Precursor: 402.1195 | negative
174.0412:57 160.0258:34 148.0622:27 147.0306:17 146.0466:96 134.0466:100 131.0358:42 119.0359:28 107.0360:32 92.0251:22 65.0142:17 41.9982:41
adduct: [M-H]-
formula: C21H17N5O4
precursor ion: C21H16N5O4-
diagnostic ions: 134.0466 = deprotonated adenine; 41.9982 = cyanate
smiles: O=C(O)Cn1cnc2c(NC(=O)OC(c3ccccc3)c3ccccc3)ncnc21
instrument: Orbitrap ID-X, MSn scans merged into one pseudo-MS2
collision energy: merged NCE 20/30/40/60
